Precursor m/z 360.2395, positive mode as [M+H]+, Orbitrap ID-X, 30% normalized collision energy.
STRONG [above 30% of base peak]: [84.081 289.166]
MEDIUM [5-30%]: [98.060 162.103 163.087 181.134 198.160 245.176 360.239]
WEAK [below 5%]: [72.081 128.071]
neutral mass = 359.2321
candidate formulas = C19H29N5O2 (+0.3 ppm), C18H33NO6 (+4.0 ppm), C17H34N3O3P (-4.3 ppm); 12 CHNOPSFCl formulas within 5 ppm
formula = C19H29N5O2
diagnostic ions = 84.081 = tetrahydropyridinium (piperidine type)
groups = amide; urea; piperidine; pyrrolidine; pyrazole
smiles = O=C(Cc1n[nH]c2c1CCCC2)NC1CCCN(C(=O)N2CCCC2)C1
